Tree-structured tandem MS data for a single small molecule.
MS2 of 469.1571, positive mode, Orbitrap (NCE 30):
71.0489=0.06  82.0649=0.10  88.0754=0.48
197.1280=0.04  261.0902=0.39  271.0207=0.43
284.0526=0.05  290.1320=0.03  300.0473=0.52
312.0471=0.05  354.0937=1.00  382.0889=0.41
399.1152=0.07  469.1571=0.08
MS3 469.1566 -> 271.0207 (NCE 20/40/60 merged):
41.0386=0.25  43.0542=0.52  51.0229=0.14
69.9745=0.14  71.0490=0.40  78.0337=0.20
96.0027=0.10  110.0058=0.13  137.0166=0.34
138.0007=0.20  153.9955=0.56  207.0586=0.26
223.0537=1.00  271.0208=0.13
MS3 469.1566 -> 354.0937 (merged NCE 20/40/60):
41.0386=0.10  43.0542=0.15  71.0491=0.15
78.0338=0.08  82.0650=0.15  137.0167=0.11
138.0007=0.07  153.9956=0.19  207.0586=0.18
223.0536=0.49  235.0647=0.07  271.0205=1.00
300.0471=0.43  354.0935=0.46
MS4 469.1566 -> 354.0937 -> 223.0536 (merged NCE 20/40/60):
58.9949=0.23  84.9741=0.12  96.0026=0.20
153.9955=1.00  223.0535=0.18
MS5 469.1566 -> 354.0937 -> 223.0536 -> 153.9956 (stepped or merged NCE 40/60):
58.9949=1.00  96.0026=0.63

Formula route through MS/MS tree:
C20H29N4O5S2+ -(C10H18N2O2)-> C10H11N2O3S2+
C20H29N4O5S2+ -(C5H9NO2)-> C15H20N3O3S2+ -(C5H9NOS)-> C10H11N2O2S+ -(C4H7N)-> C6H4NO2S+
Question: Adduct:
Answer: [M+H]+
Question: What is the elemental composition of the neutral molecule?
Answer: C20H28N4O5S2
Question: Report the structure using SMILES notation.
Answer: Cc1sc(-c2noc(C(C)C)n2)cc1S(=O)(=O)N1CCC(C(=O)N2CCOCC2)CC1
